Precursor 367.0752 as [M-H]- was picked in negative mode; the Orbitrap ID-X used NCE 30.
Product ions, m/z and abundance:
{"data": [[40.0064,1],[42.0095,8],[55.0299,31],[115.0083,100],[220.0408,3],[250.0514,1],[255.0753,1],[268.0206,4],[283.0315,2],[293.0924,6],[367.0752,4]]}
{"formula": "C14H17ClN6O2S", "smiles": "Cn1nnnc1SCC(=O)Nc1cc(Cl)ccc1N1CCOCC1"}
